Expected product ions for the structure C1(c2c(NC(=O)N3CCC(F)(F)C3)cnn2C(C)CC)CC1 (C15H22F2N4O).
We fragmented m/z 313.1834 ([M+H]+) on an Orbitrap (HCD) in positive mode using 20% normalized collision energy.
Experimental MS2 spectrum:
major: m/z 206.1292 [C11H16N3O+]; 257.1213 [C11H15F2N4O+]; 313.1840 [C15H23F2N4O+]
moderate: m/z 108.0621 [C4H8F2N+]; 150.0664 [C7H8N3O+]
minor: m/z 134.0414 [C5H6F2NO+]
